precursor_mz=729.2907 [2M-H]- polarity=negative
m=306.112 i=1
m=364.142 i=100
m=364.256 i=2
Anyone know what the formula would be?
C19H19N5O3
Instrument:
Bruker timsTOF Pro 2
CE:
40 eV
Collision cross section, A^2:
256.3
